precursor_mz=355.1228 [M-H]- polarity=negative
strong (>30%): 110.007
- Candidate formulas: C18H20N4O2S (-1.7 ppm), C13H23F2N2O5P (-3.3 ppm), C14H16N10S (+5.8 ppm), C13H26ClFN4S2 (+8.2 ppm); 80 CHNOPSFCl formulas within 10 ppm
- From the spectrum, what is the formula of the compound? C18H20N4O2S
- Annotated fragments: 110.007 C5H4NS-
- IHD? 11
- Tentative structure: NC(=O)C1(NCC(=O)Nc2cccc(CSc3ccccn3)c2)CC1
- Compound: 1-{[({3-[(pyridin-2-ylsulfanyl)methyl]phenyl}carbamoyl)methyl]amino}cyclopropane-1-carboxamide
- Instrument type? Bruker timsTOF Pro 2
- Energy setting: 60 eV
- CCS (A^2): 189.7
